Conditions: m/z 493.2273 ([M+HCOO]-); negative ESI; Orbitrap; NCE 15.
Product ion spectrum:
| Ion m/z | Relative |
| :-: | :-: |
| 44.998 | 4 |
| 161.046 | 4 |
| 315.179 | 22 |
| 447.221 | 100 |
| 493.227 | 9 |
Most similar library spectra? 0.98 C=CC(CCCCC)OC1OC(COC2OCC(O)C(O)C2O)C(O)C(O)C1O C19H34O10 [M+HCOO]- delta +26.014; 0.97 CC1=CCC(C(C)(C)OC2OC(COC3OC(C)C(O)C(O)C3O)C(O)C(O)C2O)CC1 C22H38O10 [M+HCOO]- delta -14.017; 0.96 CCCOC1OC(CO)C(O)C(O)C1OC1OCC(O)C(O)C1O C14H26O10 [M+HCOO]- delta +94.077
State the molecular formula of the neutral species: C21H36O10
Ontology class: Fatty acyl glycosides
NPClassifier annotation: Terpenoids > Monoterpenoids
Name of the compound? (R)-Linalyl beta-vicianoside
Proposed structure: C=CC(C)(CCC=C(C)C)OC1OC(COC2OCC(O)C(O)C2O)C(O)C(O)C1O
Which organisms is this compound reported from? Vincetoxicum mongolicum
